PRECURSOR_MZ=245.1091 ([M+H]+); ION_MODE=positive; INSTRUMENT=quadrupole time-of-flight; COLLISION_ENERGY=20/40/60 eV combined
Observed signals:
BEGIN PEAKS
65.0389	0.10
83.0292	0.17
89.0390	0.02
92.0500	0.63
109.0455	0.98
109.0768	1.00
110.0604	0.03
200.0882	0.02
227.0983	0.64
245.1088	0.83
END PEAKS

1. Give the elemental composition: C14H13FN2O
2. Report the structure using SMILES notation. Cc1ccc(NC(=O)Cc2ccccc2F)nc1
